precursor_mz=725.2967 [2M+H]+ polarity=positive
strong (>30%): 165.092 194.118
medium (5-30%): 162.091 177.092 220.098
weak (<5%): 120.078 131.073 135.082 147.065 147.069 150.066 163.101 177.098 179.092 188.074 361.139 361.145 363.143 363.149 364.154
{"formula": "C19H20F2N2O3", "precursor_ion": "C38H41F4N4O6+", "groups": "methoxy; urea; benzene ring; aryl fluoride", "smiles": "COc1cc2c(cc1OC)CN(C(=O)NCc1cc(F)ccc1F)CC2", "instrument": "Bruker timsTOF Pro 2", "collision_energy": "60 eV", "ccs": "253.8"}
